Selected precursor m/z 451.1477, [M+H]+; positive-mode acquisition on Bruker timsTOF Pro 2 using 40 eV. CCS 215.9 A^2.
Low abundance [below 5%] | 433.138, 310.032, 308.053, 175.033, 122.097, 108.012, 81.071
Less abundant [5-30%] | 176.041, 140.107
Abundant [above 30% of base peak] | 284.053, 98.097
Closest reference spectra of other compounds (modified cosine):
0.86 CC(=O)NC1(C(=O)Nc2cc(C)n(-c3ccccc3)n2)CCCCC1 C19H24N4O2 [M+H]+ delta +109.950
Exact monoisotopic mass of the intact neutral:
450.1395
Molecular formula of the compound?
C20H26N4O4S2
Product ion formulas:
176.041 C9H8N2S+, 140.107 C8H14NO+, 98.097 C6H12N+
Any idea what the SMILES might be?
CC(=O)NC1(C(=O)Nc2nc(-c3ccc(S(=O)(=O)N(C)C)cc3)cs2)CCCCC1
